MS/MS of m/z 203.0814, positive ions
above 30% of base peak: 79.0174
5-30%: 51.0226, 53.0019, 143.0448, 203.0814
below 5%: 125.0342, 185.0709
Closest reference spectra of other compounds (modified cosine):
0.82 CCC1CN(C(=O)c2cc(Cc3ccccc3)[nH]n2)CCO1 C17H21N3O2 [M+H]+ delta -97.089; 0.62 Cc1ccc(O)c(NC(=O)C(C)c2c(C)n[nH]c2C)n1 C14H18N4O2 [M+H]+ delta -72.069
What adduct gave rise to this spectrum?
[M+H]+
Q: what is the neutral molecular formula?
C11H10N2O2
Assign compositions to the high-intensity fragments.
185.0709 C11H9N2O+; 125.0342 C5H5N2O2+
Rings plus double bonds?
8
Can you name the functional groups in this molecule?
carboxylic acid, benzene ring, pyrazole
Top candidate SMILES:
O=C(O)c1cc(Cc2ccccc2)[nH]n1
Putative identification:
5-benzyl-1H-pyrazole-3-carboxylic Acid
Which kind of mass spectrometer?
Orbitrap ID-X
Collision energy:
NCE 45%
